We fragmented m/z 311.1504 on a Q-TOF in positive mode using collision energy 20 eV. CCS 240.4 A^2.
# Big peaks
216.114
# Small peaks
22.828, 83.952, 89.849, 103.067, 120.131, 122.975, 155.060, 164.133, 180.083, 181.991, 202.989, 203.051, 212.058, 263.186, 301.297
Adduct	[M+H]+
Formula	C17H18N4O2
Fragments	216.114 C12H14N3O+, 155.060 C10H7N2+
Rdbe	11
Smiles	COC1CC(COc2cccnc2)N(c2ccc(C#N)cn2)C1
Name	6-[(2S,4R)-4-methoxy-2-[(pyridin-3-yloxy)methyl]pyrrolidin-1-yl]pyridine-3-carbonitrile
